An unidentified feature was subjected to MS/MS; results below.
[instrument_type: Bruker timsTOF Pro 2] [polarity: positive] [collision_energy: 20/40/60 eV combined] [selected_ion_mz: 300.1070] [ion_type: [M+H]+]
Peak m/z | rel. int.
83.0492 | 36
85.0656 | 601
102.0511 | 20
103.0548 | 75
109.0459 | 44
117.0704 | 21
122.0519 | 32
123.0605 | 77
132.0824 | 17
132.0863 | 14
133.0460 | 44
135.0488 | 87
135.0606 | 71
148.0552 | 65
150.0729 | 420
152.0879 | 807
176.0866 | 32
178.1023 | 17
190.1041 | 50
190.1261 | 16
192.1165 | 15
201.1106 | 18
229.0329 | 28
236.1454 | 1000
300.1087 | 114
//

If [M+H]+ is correct, the neutral compound is 300.1070 - 1.0073 = 299.0997 Da.
Accurate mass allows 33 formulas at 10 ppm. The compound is C14H18FNO3S (+1.9 ppm, 6 rings plus double bonds).
Fragment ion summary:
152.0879 C9H11FN+, loss of C5H8O3S
150.0729 C9H9FN+, loss of C5H10O3S
135.0606 C9H8F+, loss of C5H11NO3S
135.0488 C5H11O2S+, loss of C9H8FNO
123.0605 C8H8F+, loss of C6H11NO3S
103.0548 C8H7+, loss of C6H12FNO3S
85.0656 C5H9O+, loss of C9H10FNO2S
Suggested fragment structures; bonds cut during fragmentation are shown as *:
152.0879 *N1CCc2c(F)cccc2C1
150.0729 *N1CCc2c(F)cccc2C1
135.0606 *CCc1c(F)cccc1C*
85.0656 *C1CCOC1C
In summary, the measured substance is CC1OCCC1S(=O)(=O)N1CCc2c(F)cccc2C1, of composition C14H18FNO3S.
